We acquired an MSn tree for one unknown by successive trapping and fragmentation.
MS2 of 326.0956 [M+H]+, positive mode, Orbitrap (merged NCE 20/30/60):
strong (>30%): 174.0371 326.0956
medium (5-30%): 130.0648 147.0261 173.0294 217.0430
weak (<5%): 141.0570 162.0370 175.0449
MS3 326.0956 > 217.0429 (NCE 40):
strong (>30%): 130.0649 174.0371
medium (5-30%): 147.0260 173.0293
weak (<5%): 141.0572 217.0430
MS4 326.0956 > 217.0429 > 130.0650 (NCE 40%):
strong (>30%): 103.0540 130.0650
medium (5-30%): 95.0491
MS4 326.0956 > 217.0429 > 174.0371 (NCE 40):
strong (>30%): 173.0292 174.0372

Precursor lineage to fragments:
C17H16N3O2S+ -(C6H7NO)-> C11H9N2OS+ -(CHNO)-> C10H8NS+
Chemical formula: C17H15N3O2S
Canonical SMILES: O=C(NCc1cccnc1-c1cccs1)c1cc(C2CC2)on1
